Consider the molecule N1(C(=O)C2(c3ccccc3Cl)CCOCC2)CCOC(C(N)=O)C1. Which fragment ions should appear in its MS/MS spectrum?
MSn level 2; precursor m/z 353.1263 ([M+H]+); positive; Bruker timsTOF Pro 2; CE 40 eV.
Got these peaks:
125.016 | 1.00,
131.083 | 0.11,
139.032 | 0.33,
141.070 | 0.12,
142.078 | 0.33,
151.031 | 0.45,
165.047 | 0.28,
177.047 | 0.26,
195.058 | 0.24
CCS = 170.0
